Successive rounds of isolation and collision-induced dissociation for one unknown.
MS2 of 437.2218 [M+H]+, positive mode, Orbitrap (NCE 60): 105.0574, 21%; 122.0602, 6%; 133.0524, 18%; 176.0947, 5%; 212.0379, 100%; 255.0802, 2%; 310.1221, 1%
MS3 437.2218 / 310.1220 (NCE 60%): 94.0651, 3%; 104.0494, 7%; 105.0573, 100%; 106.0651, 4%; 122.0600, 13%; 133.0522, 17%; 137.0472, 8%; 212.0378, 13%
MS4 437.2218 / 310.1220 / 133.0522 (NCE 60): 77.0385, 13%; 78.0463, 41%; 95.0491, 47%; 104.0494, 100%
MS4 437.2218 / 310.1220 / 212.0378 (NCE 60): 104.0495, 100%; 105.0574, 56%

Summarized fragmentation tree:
C21H33N4O4S+, minus C7H13NO gives C14H20N3O3S+, minus C6H13N2O2S gives C8H7NO+
C21H33N4O4S+, minus C7H13NO gives C14H20N3O3S+, minus C5H10N2 gives C9H10NO3S+
Formula	C21H32N4O4S
Smiles	Cc1ccc(C(=O)N2CCN(CC(=O)N3CCCCCC3)CC2)cc1NS(C)(=O)=O
